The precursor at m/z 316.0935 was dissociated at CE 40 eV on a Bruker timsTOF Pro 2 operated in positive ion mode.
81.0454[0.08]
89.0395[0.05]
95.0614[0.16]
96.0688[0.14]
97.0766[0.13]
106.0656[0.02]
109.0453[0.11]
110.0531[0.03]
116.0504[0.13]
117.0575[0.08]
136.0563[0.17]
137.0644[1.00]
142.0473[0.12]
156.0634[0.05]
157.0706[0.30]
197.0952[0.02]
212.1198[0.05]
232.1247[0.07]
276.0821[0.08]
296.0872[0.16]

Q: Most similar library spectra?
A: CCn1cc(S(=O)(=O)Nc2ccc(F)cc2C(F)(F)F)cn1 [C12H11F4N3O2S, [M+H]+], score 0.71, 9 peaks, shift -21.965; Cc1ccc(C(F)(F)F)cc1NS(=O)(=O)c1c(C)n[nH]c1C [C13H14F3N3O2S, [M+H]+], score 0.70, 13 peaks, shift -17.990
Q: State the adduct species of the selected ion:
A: [M+H]+
Q: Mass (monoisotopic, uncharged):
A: 315.0853
Q: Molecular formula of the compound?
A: C13H15F2N3O2S
Q: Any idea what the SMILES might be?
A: Cc1cnn(C)c1S(=O)(=O)Nc1cccc(C(C)(F)F)c1
